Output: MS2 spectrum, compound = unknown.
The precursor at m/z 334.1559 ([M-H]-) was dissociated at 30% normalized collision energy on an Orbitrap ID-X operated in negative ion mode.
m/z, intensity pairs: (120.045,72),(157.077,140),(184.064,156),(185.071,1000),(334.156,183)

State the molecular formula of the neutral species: C20H21N3O2. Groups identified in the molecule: lactam; benzene ring; imidazole. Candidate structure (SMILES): Cc1ccc2nc(C3CC(=O)N(c4ccc(OCC)cc4)C3)[nH]c2c1.
